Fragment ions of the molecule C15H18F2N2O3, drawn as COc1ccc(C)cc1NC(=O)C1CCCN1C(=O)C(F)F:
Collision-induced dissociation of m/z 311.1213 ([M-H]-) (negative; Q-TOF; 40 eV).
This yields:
strong (>30%): 148.041 [C8H6NO2-]
medium (5-30%): 121.054 [C7H7NO-] 128.052 [C6H7FNO-]
weak (<5%): 180.048
Ion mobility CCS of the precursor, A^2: 170.4
